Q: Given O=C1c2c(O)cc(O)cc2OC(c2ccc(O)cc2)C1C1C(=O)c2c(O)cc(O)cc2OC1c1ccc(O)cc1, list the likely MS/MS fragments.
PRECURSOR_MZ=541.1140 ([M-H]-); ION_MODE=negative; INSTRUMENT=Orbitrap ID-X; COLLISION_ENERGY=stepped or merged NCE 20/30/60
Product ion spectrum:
mz,intensity,formula
57.0340,14,C3H5O-
65.0027,8,C4HO-
83.0133,6,C4H3O2-
93.0340,7,C6H5O-
107.0132,15,C6H3O2-
125.0240,100,C6H5O3-
151.0032,43,C7H3O4-
197.0599,5,C13H9O2-
229.0501,6,C13H9O4-
239.0711,6,C15H11O3-
277.0496,11,C17H9O4-
283.0608,8,C16H11O5-
305.0815,6,
309.0405,30,C17H9O6-
311.0564,7,C17H11O6-
341.0308,7,C17H9O8-
345.1136,6,C22H17O4-
371.0935,22,C23H15O5-
415.0827,26,C24H15O7-
541.1137,16,C30H21O10-
